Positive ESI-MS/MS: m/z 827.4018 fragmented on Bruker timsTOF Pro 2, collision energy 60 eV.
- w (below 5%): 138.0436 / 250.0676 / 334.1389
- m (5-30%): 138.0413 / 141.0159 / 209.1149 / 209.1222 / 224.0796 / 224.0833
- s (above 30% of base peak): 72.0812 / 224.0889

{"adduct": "[2M+H]+", "formula": "C20H24FN7O2", "fragments": "209.1149 C8H13N6O+, 138.0413 C4H4N5O+, 72.0812 C4H10N+", "smiles": "CC(C)C(NC(=O)NC1CCC(c2ccc(F)cc2)C1)c1nc(-c2nnc[nH]2)no1"}
